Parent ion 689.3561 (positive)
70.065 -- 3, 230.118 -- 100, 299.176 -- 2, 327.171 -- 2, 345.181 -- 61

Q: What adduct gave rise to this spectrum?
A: [2M+H]+
Q: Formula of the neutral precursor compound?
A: C19H24N2O4
Q: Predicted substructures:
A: carboxylic acid, amide, benzene ring
Q: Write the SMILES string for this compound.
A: c1cc(C(=O)NC2(C(=O)O)CCC2)ccc1CNC(=O)C1CCCC1
Q: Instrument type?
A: Bruker timsTOF Pro 2
Q: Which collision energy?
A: stepped 20/40/60 eV
Q: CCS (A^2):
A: 267.1
